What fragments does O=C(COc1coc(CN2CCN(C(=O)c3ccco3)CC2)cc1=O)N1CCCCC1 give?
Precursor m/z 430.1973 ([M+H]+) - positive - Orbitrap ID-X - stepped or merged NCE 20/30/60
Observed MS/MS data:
Peak m/z	I	ion
345.1077	1000	C17H17N2O6+
95.0123	296	C5H3O2+
138.0545	164	C7H8NO2+
164.0701	152	C9H10NO2+
317.1129	148	C16H17N2O5+
430.1975	85	C22H28N3O6+
204.0889	81	C11H12N2O2+
178.0734	72	C9H10N2O2+
